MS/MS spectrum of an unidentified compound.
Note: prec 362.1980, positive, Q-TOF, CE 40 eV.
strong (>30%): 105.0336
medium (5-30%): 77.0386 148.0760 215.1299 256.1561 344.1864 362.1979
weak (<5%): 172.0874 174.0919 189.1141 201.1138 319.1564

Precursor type [M+H]+; M(neutral) = 362.1980 - 1.0073 = 361.1907 Da.
Elemental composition C21H23N5O (+1.3 ppm, RDBE 13), picked from 43 formulas within 10 ppm.
Which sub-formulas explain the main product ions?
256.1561 C14H18N5+, loss of C7H6O
215.1299 C12H15N4+, loss of C9H9NO
148.0760 C9H10NO+, loss of C12H14N4
105.0336 C7H5O+, loss of C14H19N5; benzoyl
77.0386 C6H5+, loss of C15H19N5O; phenyl
Putative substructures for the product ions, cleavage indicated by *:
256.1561 *N1CCN(c2nc(N(C)C)c3ccccc3n2)CC1
105.0336 *C(=O)c1ccccc1
77.0386 *c1ccccc1
The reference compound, CN(C)c1nc(N2CCN(C(=O)c3ccccc3)CC2)nc2ccccc12, has the formula C21H23N5O.
